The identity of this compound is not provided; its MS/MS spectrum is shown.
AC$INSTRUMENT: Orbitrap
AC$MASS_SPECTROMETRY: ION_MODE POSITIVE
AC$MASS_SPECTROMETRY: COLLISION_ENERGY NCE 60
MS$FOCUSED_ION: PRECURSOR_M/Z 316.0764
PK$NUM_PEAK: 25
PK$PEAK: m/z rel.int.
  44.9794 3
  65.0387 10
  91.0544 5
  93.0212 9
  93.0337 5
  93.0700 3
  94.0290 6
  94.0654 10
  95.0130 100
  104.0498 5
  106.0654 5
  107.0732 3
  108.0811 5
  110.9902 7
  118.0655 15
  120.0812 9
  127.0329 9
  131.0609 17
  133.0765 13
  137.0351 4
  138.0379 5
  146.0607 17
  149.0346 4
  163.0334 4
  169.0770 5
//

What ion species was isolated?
[M+H]+
Formula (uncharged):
C15H13N3O3S
In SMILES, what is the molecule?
Cc1ccccc1NC(=O)CSc1nnc(-c2ccco2)o1
Proper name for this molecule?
2-{[5-(2-furyl)-1,3,4-oxadiazol-2-yl]sulfanyl}-N-(2-methylphenyl)acetamide
